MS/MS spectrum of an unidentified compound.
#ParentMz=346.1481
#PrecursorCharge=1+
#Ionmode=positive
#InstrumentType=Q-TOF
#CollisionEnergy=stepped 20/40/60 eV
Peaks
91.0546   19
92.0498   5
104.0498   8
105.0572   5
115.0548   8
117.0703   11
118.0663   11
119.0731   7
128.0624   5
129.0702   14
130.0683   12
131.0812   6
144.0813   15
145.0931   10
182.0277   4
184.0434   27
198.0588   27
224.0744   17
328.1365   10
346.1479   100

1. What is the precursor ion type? [M+H]+
2. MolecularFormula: C19H23NO3S
3. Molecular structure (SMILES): CS(=O)(=O)c1ccccc1N1CCC(c2ccccc2)C(CO)C1
